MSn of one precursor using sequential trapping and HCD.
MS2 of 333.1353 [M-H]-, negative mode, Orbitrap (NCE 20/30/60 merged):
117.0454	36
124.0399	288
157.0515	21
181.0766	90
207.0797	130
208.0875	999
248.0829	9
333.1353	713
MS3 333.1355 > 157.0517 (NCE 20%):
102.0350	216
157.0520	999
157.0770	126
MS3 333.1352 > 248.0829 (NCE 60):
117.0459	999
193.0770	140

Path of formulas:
C19H17N4O2- -(C4H7NO)-> C15H10N3O-
FORMULA	C19H18N4O2
SMILES	O=C(CNC(=O)C1CC1)Nc1ccc(-n2cnc3ccccc32)cc1
